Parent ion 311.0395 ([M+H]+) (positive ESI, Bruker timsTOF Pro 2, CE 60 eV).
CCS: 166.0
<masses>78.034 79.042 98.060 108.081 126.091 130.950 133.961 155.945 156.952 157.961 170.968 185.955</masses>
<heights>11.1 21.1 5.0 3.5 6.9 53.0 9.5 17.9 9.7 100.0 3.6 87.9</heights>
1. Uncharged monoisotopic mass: 310.0317
2. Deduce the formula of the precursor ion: C13H16BrN2O2+
3. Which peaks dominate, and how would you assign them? 185.955 C6H5BrNO+; 157.961 C5H5BrN+; 156.952 C5H4BrN+; 155.945 C5H3BrN+; 126.091 C7H12NO+; 98.060 C5H8NO+; 79.042 C5H5N+; 78.034 C5H4N+
4. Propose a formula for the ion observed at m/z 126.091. C7H12NO+
5. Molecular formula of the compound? C13H15BrN2O2
6. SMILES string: O=C(c1cncc(Br)c1)N1CCOC2CCCC21
